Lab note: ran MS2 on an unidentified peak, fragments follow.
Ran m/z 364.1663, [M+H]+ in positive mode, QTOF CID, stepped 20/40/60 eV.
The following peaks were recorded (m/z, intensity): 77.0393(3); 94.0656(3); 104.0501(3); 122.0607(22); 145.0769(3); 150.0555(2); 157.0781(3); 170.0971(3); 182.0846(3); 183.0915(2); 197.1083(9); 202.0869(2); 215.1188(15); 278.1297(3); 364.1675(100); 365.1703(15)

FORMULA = C21H21N3O3
SMILES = Cc1cc(NC(=O)C2CCOC2c2cnn(-c3ccccc3)c2)ccc1O
